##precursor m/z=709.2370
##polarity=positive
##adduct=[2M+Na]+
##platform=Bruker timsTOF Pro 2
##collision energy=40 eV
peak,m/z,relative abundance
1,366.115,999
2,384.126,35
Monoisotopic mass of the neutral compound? 343.1242
Formula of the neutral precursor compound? C19H21NO3S
